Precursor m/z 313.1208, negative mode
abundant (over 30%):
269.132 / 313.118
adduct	[M-H]-
candidate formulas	C17H24ClFS (+3.0 ppm), C17H18N2O4 (+4.5 ppm), C10H15FN8O3 (+9.4 ppm); 47 CHNOPSFCl formulas within 10 ppm
formula	C17H18N2O4
smiles	O=C(O)c1ccc(C(=O)N2CCCCCC2c2ccco2)cn1
instrument	Bruker timsTOF Pro 2
collision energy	20 eV
ccs	186.1
